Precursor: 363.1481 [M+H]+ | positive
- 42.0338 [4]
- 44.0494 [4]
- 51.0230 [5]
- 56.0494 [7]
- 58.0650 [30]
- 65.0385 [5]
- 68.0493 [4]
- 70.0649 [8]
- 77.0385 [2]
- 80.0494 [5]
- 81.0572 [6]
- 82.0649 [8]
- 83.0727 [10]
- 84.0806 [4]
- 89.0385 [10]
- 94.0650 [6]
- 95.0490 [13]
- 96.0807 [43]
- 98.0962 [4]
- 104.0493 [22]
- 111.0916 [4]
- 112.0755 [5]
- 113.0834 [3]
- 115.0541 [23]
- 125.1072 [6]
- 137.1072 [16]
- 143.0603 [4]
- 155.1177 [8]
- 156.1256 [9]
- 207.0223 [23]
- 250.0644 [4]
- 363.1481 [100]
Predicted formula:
C17H22N4O3S
Which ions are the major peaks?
207.0223 C9H7N2O2S+, 137.1072 C8H13N2+, 96.0807 C6H10N+, 95.0490 C6H7O+, 58.0650 C3H8N+
What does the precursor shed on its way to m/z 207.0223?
C8H16N2O
Substructure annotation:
tertiary amine; sulfonamide; benzene ring; piperidine; morpholine; pyrazole
Inferred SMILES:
CN1CCC2OCCN(S(=O)(=O)c3cnn(-c4ccccc4)c3)C2C1
Which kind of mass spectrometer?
Orbitrap ID-X, MSn scans merged into one pseudo-MS2
Energy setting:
merged NCE 20/40/45/60
